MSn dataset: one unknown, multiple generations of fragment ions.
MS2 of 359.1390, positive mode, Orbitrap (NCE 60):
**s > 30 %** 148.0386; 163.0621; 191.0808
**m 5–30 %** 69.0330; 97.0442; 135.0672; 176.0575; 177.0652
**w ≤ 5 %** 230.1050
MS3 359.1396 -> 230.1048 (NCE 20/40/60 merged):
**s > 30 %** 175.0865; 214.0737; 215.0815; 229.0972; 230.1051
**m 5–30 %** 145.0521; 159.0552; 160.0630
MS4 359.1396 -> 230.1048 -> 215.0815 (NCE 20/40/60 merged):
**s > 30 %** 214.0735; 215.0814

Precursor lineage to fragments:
C19H20FN2O4+ -(C6H6FO2)-> C13H14N2O2+ -(CH3)-> C12H11N2O2+
State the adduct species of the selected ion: [M+H]+
Which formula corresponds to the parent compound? C19H19FN2O4
Best-matching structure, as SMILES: COc1ccc(NC(=O)COc2ccccc2F)cc1N1CCCC1=O
